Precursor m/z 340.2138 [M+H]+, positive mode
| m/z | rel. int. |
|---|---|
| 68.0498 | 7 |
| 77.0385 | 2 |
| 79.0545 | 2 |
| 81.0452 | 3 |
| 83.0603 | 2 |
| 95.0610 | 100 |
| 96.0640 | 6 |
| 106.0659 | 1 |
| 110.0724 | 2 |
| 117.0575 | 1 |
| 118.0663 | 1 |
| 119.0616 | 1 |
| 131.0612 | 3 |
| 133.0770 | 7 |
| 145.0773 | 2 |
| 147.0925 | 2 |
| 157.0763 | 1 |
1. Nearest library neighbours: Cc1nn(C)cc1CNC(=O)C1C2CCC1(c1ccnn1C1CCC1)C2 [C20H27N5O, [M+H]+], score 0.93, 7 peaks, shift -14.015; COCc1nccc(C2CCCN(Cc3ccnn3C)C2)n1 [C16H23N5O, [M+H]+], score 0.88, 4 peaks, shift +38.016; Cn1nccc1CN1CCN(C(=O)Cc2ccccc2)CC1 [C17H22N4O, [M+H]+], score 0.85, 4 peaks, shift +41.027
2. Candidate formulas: C19H25N5O (+1.8 ppm), C18H30ClN3O (-3.6 ppm), C13H30ClN5O3 (+8.3 ppm); 22 CHNOPSFCl formulas within 10 ppm
3. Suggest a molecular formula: C19H25N5O
4. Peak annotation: 133.0770 C8H9N2+, 95.0610 C5H7N2+
5. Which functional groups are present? amide; imidazole; pyrazole
6. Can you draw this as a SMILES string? Cn1cnc(CNC(=O)C2C3CCC2(c2ccnn2C2CCC2)C3)c1
7. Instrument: Bruker timsTOF Pro 2
8. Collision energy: 60 eV
9. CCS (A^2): 187.5
